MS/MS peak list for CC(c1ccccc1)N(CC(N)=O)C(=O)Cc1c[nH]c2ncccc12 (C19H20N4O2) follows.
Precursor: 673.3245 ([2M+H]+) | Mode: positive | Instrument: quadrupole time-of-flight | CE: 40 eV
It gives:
Big peaks, over 30%: 337.1656 | Mid-size peaks, 5 to 30%: 233.1048 | Small peaks, up to 5%: 131.0608,188.0821,263.1177
CCS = 255.4
